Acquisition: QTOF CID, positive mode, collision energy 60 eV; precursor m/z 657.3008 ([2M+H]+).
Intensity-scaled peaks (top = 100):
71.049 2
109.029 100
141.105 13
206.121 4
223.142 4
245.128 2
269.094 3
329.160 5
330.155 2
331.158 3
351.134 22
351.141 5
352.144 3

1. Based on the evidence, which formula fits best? C15H24N2O4S
2. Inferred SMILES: Cc1occc1C(=O)N1CCCC(CNS(=O)(=O)C(C)C)C1
